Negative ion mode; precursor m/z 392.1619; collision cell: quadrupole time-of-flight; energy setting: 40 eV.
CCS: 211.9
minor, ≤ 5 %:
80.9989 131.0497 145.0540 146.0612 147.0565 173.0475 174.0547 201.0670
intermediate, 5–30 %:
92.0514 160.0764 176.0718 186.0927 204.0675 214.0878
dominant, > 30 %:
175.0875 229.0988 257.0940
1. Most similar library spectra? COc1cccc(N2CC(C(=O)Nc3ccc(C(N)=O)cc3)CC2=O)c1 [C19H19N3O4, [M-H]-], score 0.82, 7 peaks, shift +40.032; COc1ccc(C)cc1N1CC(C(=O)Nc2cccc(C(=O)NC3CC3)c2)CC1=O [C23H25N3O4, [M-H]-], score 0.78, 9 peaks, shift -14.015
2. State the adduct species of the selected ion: [M-H]-
3. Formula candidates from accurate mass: C22H29ClFNS (-0.4 ppm), C13H25FN7O4P (+0.5 ppm), C22H23N3O4 (+0.8 ppm), C13H30Cl2FN5O3 (-4.6 ppm), C22H26ClF2NO (+5.3 ppm); 99 CHNOPSFCl formulas within 10 ppm
4. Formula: C22H23N3O4
5. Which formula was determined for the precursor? C22H22N3O4-
6. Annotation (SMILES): COc1cccc(N2CC(C(=O)Nc3ccc(C(=O)NC4CC4)cc3)CC2=O)c1
